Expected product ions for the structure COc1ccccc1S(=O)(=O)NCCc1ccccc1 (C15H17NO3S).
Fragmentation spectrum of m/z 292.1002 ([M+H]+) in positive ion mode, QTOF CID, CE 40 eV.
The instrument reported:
77.039:27 79.055:16 103.055:16 105.070:100
CCS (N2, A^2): 159.1
